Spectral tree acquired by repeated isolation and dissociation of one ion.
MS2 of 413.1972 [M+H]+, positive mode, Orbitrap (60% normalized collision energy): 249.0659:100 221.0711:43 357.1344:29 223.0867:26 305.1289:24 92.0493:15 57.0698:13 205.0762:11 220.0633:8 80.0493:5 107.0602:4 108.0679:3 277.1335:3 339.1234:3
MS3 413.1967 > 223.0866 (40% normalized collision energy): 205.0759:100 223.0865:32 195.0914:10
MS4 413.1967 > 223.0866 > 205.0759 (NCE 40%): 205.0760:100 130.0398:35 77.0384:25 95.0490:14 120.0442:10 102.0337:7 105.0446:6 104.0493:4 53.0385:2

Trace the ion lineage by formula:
C25H25N4O2+ -(C11H14N2O)-> C14H11N2O+ -(H2O)-> C14H9N2+
{"formula": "C25H24N4O2", "smiles": "CC(C)Cn1c(=O)c(-c2ccc(C(=O)NCc3ccncc3)cc2)nc2ccccc21", "name": "4-[4-(2-METHYLPROPYL)-3-OXO-3,4-DIHYDROQUINOXALIN-2-YL]-N-[(PYRIDIN-4-YL)METHYL]BENZAMIDE"}
